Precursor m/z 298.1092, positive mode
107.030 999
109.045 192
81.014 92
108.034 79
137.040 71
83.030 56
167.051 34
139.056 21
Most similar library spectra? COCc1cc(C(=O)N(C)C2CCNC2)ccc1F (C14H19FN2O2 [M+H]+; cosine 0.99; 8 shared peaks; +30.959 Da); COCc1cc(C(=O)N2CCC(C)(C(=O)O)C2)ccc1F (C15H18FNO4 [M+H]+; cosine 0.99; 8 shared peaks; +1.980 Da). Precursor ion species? [M+H]+. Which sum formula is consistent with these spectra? C14H16FNO5. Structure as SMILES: COCc1cc(C(=O)N2CCOC(C(=O)O)C2)ccc1F. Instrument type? Bruker timsTOF Pro 2. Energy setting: 60 eV. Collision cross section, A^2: 165.0.
